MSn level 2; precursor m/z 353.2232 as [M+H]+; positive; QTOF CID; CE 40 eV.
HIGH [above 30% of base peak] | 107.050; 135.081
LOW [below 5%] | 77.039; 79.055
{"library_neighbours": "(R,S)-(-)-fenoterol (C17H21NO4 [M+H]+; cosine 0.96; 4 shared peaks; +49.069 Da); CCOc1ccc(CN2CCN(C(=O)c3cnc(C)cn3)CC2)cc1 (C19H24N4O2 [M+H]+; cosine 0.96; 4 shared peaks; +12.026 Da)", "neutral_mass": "352.2151", "candidate_formulas": "C22H28N2O2 (+2.4 ppm), C18H34ClFO3 (-6.0 ppm), C27H28 (-9.0 ppm), C15H33N2O5P (+9.1 ppm); 30 CHNOPSFCl formulas within 10 ppm", "formula": "C22H28N2O2", "smiles": "CCOc1ccc(CN(C)CC(=O)NC2CCCc3ccccc32)cc1"}
